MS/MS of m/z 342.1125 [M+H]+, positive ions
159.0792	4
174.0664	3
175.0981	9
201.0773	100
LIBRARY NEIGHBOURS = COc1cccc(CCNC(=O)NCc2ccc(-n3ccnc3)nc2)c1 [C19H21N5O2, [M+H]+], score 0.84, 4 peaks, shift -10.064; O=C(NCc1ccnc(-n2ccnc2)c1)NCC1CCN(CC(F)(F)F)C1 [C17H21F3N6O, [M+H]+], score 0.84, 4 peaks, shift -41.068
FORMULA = C17H16ClN5O
SMILES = N(Cc1ccnc(-n2ccnc2)c1)C(=O)NCc1cccc(Cl)c1
INSTRUMENT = Orbitrap ID-X
COLLISION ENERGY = NCE 45
